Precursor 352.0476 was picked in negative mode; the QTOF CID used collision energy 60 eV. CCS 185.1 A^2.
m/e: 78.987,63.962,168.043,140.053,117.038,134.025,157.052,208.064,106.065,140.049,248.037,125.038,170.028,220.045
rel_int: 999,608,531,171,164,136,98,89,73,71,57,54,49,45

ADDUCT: [M-H]-
FORMULA: C13H14F3NO5S
FRAGMENTS: 170.028 C7H8NO2S-; 134.025 C7H4NO2-; 78.987 CH3O2S-; 63.962 O2S-
SMILES: CC(CC(=O)Nc1cc(C(=O)O)cc(S(C)(=O)=O)c1)C(F)(F)F
